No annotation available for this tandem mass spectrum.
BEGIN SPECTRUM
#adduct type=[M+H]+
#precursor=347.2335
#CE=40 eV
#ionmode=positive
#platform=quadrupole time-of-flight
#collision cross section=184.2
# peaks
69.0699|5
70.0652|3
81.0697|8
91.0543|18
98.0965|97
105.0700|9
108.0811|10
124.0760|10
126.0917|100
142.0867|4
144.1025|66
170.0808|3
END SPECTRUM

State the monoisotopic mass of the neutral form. 346.2256
Composition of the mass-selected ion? C20H31N2O3+
What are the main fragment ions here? 144.1025 C7H14NO2+; 126.0917 C7H12NO+; 98.0965 C6H12N+
What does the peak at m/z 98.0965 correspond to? C6H12N+
Which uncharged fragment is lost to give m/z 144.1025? C13H17NO
Diagnostic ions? 91.0543 = benzyl/tropylium
Top-ranked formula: C20H30N2O3
Degree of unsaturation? 7
Detected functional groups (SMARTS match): carboxylic acid, urea, benzene ring, piperidine
Tentative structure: C(NC(=O)N1CCC(C(=O)O)C(C)C1)C(Cc1ccccc1)C(C)C
